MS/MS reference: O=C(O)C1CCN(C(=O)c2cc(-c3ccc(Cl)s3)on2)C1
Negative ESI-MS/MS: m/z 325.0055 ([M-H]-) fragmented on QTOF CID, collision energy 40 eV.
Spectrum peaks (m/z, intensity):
large (above 30% of base peak): 66.000 [C3NO-], 147.987 [C7H2NOS-], 183.963 [C7H3ClNOS-]
medium (5-30%): 80.981 [C4HS-], 107.968, 116.957 [C4H2ClS-]
small (below 5%): 79.974 [C4S-]
